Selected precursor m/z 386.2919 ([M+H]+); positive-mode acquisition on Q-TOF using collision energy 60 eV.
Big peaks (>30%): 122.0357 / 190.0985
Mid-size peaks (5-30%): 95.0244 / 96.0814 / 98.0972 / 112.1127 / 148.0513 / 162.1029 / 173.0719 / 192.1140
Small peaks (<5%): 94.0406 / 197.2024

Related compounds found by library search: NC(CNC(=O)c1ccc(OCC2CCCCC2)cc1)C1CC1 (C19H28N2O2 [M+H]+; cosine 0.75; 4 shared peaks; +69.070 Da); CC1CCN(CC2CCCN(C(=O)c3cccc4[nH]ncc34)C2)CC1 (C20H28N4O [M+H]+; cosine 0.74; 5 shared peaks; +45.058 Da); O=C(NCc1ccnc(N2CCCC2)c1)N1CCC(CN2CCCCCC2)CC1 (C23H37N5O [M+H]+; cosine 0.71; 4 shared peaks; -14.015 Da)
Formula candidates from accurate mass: C22H35N5O (+1.2 ppm), C17H35F4N5 (+4.6 ppm), C21H39NO5 (+4.7 ppm), C16H37F2N5O3 (-4.7 ppm); 12 CHNOPSFCl formulas within 10 ppm
Based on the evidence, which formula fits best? C22H35N5O
Write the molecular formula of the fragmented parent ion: C22H36N5O+
What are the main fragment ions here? 192.1140 C10H14N3O+; 190.0985 C10H12N3O+; 162.1029 C9H12N3+; 148.0513 C7H6N3O+; 122.0357 C5H4N3O+; 112.1127 C7H14N+; 98.0972 C6H12N+; 96.0814 C6H10N+
Structure, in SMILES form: n1cc(C(=O)N2CCCC(CN3CCCCCC3)C2)c(N)nc1C1CCCC1
